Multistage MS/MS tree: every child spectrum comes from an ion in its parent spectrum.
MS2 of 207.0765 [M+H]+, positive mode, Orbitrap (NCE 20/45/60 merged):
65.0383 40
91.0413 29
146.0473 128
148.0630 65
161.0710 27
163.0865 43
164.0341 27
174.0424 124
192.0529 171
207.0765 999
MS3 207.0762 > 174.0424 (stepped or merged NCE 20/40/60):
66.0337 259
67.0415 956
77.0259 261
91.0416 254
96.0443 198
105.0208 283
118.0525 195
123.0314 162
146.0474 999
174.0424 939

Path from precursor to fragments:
C10H11N2O3+ -(CH5O)-> C9H6N2O2+
Elemental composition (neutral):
C10H10N2O3
Best-matching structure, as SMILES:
CN(C)c1nc2cccc(C(=O)O)c2o1
Title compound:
2-(Dimethylamino)-1,3-benzoxazole-7-carboxylic acid
